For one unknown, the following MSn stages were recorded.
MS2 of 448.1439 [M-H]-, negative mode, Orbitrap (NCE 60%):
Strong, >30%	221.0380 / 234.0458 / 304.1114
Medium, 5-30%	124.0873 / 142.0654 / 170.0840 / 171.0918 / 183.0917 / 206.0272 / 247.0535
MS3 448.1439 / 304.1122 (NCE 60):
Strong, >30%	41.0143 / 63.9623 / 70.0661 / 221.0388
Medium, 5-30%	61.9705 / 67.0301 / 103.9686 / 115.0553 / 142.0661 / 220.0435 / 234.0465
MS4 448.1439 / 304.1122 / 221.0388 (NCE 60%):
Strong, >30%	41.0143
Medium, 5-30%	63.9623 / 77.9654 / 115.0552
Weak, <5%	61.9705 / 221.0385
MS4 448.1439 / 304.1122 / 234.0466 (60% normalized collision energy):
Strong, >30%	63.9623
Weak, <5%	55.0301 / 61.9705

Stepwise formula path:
C23H22N5O3S-, minus C8H4N2O gives C15H18N3O2S-, minus C5H9N gives C10H9N2O2S-
C23H22N5O3S-, minus C8H4N2O gives C15H18N3O2S-, minus C4H8N gives C11H10N2O2S-
FORMULA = C23H23N5O3S
SMILES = CC1=C(c2ccccc2)S(=O)(=O)N=C1N1CCCN(C(=O)Nc2cccc(C#N)c2)CC1
NAME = N-(3-CYANOPHENYL)-4-(4-METHYL-1,1-DIOXIDO-5-PHENYL-3-ISOTHIAZOLYL)-1,4-DIAZEPANE-1-CARBOXAMIDE
